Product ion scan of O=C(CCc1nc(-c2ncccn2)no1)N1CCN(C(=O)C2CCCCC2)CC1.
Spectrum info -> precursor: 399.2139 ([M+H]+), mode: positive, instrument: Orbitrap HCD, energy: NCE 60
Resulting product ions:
**high** 55.054 [C4H7+] 83.085 [C6H11+] 87.091 [C4H11N2+] 121.051 [C5H5N4+]
**mid** 55.018 [C3H3O+] 97.039 [C4H5N2O+] 175.061 [C8H7N4O+]
**low** 44.049 [C2H6N+] 85.076 [C4H9N2+] 98.060 [C5H8NO+] 141.102 [C7H13N2O+] 146.024 157.051 [C8H5N4+] 169.097 [C8H13N2O2+] 203.056 [C9H7N4O2+]
